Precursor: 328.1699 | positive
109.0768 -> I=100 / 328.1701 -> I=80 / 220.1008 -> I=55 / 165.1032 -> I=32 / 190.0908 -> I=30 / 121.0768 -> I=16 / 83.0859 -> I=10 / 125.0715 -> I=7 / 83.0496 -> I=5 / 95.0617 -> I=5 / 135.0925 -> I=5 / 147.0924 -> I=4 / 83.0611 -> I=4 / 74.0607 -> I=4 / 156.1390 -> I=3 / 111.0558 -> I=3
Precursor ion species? [M+H]+. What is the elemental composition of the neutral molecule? C15H25N3O3S. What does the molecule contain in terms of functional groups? sulfonamide, pyrazole. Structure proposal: C1CC(NS(=O)(=O)CC2CCCC2)CC(c2ccnn2C)O1. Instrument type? Bruker timsTOF Pro 2. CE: 20/40/60 eV combined. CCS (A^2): 180.5.
